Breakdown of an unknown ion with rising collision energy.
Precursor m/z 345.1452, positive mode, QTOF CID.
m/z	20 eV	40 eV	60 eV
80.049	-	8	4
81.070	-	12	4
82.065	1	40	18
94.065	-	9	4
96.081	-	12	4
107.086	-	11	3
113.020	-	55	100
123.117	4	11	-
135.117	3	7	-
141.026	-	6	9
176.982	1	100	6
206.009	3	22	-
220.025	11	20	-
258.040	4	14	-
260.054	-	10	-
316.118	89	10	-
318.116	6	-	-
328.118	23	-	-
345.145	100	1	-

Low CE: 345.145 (C16H23F2N2O2S+) most intense. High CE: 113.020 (C6H3F2+) most intense.
What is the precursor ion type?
[M+H]+
Main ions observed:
328.118 C16H20F2NO2S+; 316.118 C15H20F2NO2S+; 258.040 C11H10F2NO2S+; 220.025 C8H8F2NO2S+; 206.009 C7H6F2NO2S+; 176.982 C6H3F2O2S+; 123.117 C9H15+; 113.020 C6H3F2+
What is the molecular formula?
C16H22F2N2O2S
Canonical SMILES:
CC1(C)CNC1C1CCN(S(=O)(=O)c2cc(F)cc(F)c2)CC1
